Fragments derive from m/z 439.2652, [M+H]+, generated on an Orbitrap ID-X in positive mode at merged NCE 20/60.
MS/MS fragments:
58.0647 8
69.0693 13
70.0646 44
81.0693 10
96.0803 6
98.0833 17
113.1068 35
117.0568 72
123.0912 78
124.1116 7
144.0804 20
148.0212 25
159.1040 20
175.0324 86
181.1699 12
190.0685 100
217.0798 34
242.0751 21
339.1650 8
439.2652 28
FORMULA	C24H34N6S
FRAGMENTS	242.0751 C13H12N3S+, 123.0912 C7H11N2+, 113.1068 C6H13N2+, 98.0833 C5H10N2+, 70.0646 C4H8N+
SMILES	CC(C)c1ccc(-c2cn3nc(N4CCC(CN5CCN(C)CC5)CC4)sc3n2)cc1
